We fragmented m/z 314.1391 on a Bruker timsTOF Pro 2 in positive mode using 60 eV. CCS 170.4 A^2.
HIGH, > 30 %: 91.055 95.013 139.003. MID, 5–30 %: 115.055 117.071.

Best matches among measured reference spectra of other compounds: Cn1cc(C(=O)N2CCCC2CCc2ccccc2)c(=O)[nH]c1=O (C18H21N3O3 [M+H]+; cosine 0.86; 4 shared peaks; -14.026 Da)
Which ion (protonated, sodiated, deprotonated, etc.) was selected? [M+H]+
Which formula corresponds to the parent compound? C18H19NO4
Precursor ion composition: C18H20NO4+
Interpreted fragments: 139.003 C6H3O4+; 95.013 C5H3O2+; 91.055 C7H7+
What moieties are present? carboxylic acid, amide, benzene ring, pyrrolidine, furan
Best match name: 5-[2-(2-phenylethyl)pyrrolidine-1-carbonyl]furan-2-carboxylic acid
Resolved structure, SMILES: O=C(O)c1ccc(C(=O)N2CCCC2CCc2ccccc2)o1
